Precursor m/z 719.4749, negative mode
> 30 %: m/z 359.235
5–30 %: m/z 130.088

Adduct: [2M-H]-
Neutral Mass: 360.2413
Formula: C21H32N2O3
Fragments: 359.235 C21H31N2O3-, 130.088 C6H12NO2-
Smiles: CC(C)CC(NC(=O)C(C)N1CCC(Cc2ccccc2)CC1)C(=O)O
Instrument: Bruker timsTOF Pro 2
Collision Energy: 20/40/60 eV combined
Ccs: 273.2
